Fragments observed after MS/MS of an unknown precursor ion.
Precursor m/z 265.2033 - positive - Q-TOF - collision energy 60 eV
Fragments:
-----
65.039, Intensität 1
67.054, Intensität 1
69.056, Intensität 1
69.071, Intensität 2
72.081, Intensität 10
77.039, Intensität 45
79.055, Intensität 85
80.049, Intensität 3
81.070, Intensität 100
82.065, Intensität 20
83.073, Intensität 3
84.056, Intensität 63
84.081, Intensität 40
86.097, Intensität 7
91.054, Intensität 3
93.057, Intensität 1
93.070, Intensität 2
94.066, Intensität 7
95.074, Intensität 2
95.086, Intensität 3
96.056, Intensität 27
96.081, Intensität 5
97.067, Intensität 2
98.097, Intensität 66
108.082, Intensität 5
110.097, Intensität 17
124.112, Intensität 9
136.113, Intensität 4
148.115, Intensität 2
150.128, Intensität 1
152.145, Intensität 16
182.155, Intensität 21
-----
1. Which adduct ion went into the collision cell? [M+H]+
2. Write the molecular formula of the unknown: C14H24N4O
3. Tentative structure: Cn1ncnc1CN1CC(C)(C)OC2(CCCC2)C1
